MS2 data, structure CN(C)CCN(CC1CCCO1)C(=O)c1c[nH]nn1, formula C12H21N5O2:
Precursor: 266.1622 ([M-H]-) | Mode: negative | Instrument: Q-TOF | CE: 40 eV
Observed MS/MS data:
65.9980	53
68.0251	23	C2H2N3-
93.0483	12
94.0297	13	C5H4NO-
94.0658	29	C6H8N-
95.0521	18	C6H7O-
110.0616	19	C6H8NO-
149.0470	9	C6H5N4O-
150.0539	7
163.0600	34
182.1044	100	C7H12N5O-
266.1630	17	C12H20N5O2-
